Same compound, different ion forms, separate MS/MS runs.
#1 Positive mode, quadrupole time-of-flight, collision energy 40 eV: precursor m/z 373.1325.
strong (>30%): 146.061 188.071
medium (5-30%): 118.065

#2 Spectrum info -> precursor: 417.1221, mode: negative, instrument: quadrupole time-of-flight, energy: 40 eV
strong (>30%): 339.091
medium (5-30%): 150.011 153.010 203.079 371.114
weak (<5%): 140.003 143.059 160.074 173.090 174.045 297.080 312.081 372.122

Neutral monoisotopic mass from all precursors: 372.1252 from 373.1325 as [M+H]+, 372.1239 from 417.1221 as [M+HCOO]-.
Composition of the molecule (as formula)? C20H21ClN2O3. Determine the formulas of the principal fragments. from the [M+H]+ precursor, 188.071 C11H10NO2+, 146.061 C9H8NO+, 118.065 C8H8N+. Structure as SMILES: COC(CNC(=O)c1ccc2c(c1)CCN2C(C)=O)c1ccc(Cl)cc1.
